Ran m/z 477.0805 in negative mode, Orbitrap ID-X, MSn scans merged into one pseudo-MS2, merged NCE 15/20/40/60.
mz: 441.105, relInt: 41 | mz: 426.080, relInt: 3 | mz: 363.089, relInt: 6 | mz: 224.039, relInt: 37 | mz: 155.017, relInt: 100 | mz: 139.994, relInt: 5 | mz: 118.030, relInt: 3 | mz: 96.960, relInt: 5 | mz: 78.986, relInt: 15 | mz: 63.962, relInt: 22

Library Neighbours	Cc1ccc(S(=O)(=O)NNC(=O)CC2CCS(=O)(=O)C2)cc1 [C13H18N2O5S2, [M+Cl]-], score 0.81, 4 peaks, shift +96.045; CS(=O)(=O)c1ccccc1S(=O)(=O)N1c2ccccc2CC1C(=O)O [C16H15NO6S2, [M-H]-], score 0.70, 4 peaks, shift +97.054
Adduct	[M+Cl]-
Neutral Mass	442.1111
Formula	C21H19FN4O4S
Precursor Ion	C21H19ClFN4O4S-
Fragments	441.105 C21H18FN4O4S-; 224.039 C10H10NO3S-; 96.960 HO4S-; 78.986 CH3O2S-; 63.962 O2S-
Smiles	CC1(c2ccc(S(C)(=O)=O)cc2)NC(=O)N(Cc2ccn(-c3ccccc3F)n2)C1=O
